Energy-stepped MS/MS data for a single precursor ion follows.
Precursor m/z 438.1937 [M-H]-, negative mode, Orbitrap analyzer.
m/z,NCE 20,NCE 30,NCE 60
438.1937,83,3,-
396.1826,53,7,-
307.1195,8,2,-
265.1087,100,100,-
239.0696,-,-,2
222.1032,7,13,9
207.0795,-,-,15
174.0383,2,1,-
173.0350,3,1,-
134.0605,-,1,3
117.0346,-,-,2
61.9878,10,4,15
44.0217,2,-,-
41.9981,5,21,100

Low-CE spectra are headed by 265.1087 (C15H13N4O-); high-CE spectra are headed by 41.9981 (CNO-).
- Fragment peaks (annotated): 396.1826 C24H22N5O-, 265.1087 C15H13N4O-, 222.1032 C14H12N3-, 207.0795 C13H9N3-, 41.9981 CNO-
- Proposed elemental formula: C26H25N5O2
- Enter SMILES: CC(=O)N1CCC(NC(=O)c2cc(-c3ccccc3)nc3c2c(C)nn3C)c2ccccc21
